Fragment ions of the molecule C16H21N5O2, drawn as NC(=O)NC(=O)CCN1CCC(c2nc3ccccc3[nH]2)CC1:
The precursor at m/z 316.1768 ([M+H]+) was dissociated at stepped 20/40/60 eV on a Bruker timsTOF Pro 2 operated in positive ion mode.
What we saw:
ABUNDANT [above 30% of base peak]: m/z 96.082 [C6H10N+]	214.135 [C13H16N3+]	299.152 [C16H19N4O2+]
LESS ABUNDANT [5-30%]: m/z 185.108 [C12H13N2+]	202.135 [C12H16N3+]
LOW ABUNDANCE [below 5%]: m/z 94.066 [C6H8N+]	119.062 [C7H7N2+]	156.069 [C10H8N2+]	171.093 [C11H11N2+]	179.082 [C9H11N2O2+]	273.172 [C15H21N4O+]	316.178 [C16H22N5O2+]
CCS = 172.7
